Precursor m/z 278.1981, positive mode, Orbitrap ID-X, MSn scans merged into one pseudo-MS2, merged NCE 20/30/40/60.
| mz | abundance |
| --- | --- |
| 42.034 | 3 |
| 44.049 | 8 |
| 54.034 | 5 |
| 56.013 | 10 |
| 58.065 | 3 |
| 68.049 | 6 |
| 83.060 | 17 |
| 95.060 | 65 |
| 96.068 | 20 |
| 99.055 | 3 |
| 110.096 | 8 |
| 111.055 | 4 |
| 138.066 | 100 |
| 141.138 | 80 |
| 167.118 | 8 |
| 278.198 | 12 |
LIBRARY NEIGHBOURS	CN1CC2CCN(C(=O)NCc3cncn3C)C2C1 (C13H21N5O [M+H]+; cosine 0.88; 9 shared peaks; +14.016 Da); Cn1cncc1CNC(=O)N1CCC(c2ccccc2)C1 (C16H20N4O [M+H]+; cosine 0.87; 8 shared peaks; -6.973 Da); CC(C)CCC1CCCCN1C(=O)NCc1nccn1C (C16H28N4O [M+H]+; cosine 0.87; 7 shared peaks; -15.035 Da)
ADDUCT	[M+H]+
NEUTRAL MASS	277.1903
CANDIDATE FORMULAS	C14H23N5O (+2.0 ppm), C11H24FN5O2 (-2.1 ppm), C14H31NS2 (+3.7 ppm), C12H28N3O2P (-3.9 ppm), C13H28ClN3O (-4.6 ppm)
FORMULA	C14H23N5O
NAME	(4aS,7aS)-6-methyl-N-[(1-methyl-1H-imidazol-5-yl)methyl]-octahydro-1H-pyrrolo[3,4-b]pyridine-1-carboxamide
SMILES	CN1CC2CCCN(C(=O)NCc3cncn3C)C2C1
